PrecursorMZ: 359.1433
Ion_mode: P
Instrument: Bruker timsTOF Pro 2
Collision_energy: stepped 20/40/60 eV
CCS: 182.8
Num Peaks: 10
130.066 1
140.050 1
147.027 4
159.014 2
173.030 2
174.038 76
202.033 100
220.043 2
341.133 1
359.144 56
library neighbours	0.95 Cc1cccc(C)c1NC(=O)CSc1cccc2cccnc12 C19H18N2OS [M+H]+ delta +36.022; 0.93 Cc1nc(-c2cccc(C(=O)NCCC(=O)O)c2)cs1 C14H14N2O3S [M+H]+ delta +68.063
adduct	[M+H]+
formula	C19H22N2O3S
fragments	202.033 C11H8NOS+; 174.038 C10H8NS+
groups	carboxylic acid; amide; benzene ring; piperidine; thiazole
smiles	C(CC1CCCN(C(=O)c2cccc(-c3nc(C)cs3)c2)C1)C(=O)O
